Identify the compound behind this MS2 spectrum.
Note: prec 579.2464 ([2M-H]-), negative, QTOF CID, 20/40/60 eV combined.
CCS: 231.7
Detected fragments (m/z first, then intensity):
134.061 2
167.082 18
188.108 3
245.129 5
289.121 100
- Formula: C15H18N2O4
- Report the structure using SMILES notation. C1(C(=O)NC)CCCCN1C(=O)c1ccc(C(=O)O)cc1
